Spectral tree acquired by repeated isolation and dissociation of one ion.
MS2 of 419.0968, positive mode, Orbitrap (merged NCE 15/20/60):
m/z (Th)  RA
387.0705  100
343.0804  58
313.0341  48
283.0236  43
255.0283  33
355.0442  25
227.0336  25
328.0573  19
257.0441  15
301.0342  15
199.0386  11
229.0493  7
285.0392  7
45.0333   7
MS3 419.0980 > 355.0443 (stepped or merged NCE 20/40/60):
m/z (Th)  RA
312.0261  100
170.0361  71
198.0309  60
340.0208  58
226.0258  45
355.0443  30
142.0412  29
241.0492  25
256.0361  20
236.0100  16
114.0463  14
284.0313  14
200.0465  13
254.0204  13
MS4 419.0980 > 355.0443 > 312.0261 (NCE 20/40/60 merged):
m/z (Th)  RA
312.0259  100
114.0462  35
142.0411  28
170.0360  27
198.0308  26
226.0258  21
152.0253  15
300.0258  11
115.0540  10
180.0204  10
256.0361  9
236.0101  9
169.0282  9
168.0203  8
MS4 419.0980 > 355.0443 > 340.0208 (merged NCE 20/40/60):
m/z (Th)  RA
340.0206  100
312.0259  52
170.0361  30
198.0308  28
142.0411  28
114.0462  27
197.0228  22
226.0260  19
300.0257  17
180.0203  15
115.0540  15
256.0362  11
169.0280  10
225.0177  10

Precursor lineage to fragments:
C20H19O10+ -(C2H8O2)-> C18H11O8+ -(C2H3O)-> C16H8O7+
C20H19O10+ -(C2H8O2)-> C18H11O8+ -(CH3)-> C17H8O8+
adduct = [M+H]+
formula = C20H18O10
smiles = COC(=O)c1cc(OC)c2c(c1-c1c(C(=O)OC)cc(OC)c3c1OCO3)OCO2
name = Bifendate
